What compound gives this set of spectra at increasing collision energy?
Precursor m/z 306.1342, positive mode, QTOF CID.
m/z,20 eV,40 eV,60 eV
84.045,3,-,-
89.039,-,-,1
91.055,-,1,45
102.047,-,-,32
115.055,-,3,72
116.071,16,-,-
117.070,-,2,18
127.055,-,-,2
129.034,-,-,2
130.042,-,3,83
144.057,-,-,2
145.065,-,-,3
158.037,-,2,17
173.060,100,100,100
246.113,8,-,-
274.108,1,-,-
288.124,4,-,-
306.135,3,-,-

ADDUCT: [M+H]+
FORMULA: C16H19NO5
SMILES: c12cc(CC)ccc1occ2C(=O)NC(C)(CO)C(=O)OC
